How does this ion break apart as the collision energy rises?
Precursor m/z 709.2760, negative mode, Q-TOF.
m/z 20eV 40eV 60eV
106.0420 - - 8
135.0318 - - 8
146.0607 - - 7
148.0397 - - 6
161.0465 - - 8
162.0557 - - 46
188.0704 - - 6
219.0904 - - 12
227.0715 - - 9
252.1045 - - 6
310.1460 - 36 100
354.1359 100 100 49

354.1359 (C20H20NO5-) rules the low-energy spectrum, and 310.1460 (C19H20NO3-) rules the high-energy one.
{"adduct": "[2M-H]-", "fragments": "354.1359 C20H20NO5-; 310.1460 C19H20NO3-; 162.0557 C9H8NO2-", "formula": "C20H21NO5", "smiles": "O=C(O)CC1COCCN1C(=O)c1ccc(OCc2ccccc2)cc1"}
